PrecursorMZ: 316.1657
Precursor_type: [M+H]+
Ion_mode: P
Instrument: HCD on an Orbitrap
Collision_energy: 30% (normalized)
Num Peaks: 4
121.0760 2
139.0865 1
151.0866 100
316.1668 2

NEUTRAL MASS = 315.1583
FORMULA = C17H21N3O3
FRAGMENTS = 151.0866 C8H11N2O+
SMILES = Cc1ccccc1OCC(=O)NCc1nn(C)c2c1COCC2
